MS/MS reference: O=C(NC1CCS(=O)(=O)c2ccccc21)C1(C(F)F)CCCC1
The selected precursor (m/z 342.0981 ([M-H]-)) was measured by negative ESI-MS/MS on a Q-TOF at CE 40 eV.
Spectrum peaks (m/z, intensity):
131.0380 36 <C8H5NO->,
141.0018 87 <C6H5O2S->,
157.0534 28 <C10H7NO->,
158.0616 20 <C10H8NO->,
208.1131 100 <C15H14N->,
210.1300 47,
266.0997 33,
274.0921 41
Ion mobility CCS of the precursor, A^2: 173.6
